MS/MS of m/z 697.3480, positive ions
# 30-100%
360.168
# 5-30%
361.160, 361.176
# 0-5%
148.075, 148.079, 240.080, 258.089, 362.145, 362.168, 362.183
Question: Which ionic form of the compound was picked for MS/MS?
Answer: [2M+Na]+
Question: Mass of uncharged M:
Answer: 337.1790
Question: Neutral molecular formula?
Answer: C20H23N3O2
Question: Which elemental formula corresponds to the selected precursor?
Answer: C40H46N6NaO4+
Question: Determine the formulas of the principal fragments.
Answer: 360.168 C20H23N3NaO2+, 148.075 C9H10NO+
Question: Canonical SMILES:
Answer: Cc1ccccc1C1C(=O)NCCN1C(=O)c1ccc(N(C)C)cc1
Question: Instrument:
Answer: Bruker timsTOF Pro 2
Question: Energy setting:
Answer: 60 eV
Question: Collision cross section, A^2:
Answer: 274.3
